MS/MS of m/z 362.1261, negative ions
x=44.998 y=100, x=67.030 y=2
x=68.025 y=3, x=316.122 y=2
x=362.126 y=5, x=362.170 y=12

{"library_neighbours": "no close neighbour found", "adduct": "[M+HCOO]-", "formula": "C15H16FN5O2", "smiles": "OC1(Cn2ccnn2)CCN(c2nc3c(F)cccc3o2)CC1", "instrument": "Orbitrap ID-X", "collision_energy": "merged NCE 15/20/60"}
